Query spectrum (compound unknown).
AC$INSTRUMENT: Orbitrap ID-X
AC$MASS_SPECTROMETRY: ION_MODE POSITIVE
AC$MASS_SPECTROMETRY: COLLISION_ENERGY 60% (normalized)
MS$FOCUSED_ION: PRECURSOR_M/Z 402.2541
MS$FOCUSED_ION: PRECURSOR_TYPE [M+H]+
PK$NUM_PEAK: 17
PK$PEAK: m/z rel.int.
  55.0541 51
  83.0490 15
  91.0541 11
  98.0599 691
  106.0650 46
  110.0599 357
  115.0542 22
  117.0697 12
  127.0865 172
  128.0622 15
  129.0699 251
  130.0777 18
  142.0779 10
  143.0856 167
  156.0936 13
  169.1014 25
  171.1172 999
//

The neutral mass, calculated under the [M+H]+ assumption, is 402.2541 - 1.0073 = 401.2468 Da.
Mass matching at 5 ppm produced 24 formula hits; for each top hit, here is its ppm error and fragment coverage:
C26H31N3O +0.3 ppm, 100%
C16H29F2N9O +1.3 ppm, 99%
C23H32FN3O2 -2.6 ppm, 100%
Equal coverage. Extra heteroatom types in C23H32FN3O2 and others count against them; C26H31N3O stands (+0.3 ppm, RDBE 13).
Interpreting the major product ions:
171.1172 C13H15+, loss of C13H17N3O
143.0856 C11H11+, loss of C15H21N3O
129.0699 C10H9+, loss of C16H23N3O
127.0865 C6H11N2O+, loss of C20H21N
110.0599 C6H8NO+, loss of C20H24N2
98.0599 C5H8NO+, loss of C21H24N2
55.0541 C4H7+, loss of C22H25N3O
Here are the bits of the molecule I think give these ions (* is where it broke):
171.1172 *C1CCC2CCCc3cccc1c32
143.0856 *CC1CCCc2cccc(*)c21
129.0699 *c1cccc2c1C(*)CCC2
Class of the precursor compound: Azolidines / Imidazolidines
Verdict: O=C1NCN(c2ccccc2)C12CCN(C1CCC3CCCc4cccc1c43)CC2 (formula C26H31N3O).
